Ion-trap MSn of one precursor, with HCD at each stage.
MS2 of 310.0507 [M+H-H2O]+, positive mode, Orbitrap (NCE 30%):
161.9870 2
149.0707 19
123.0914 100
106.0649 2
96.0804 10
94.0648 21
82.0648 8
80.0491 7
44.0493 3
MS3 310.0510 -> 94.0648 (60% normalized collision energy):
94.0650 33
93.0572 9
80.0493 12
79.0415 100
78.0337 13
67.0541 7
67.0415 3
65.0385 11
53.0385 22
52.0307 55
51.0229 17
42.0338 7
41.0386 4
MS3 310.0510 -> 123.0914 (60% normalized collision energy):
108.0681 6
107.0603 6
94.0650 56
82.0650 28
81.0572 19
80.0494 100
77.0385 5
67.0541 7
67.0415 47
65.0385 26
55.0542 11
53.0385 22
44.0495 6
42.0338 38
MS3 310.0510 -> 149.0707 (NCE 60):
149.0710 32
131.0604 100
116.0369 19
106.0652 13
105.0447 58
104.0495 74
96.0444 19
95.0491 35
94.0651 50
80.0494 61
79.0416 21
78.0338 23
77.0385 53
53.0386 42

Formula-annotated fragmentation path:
C14H14Cl2N3O+ -(C8H6Cl2N2O)-> C6H8N+
C14H14Cl2N3O+ -(C7H3Cl2NO)-> C7H11N2+
C14H14Cl2N3O+ -(C6H5Cl2N)-> C8H9N2O+
{"formula": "C14H15Cl2N3O2", "smiles": "c1ccc(C(O)CNC(=O)Nc2ccc(Cl)c(Cl)c2)n1C"}
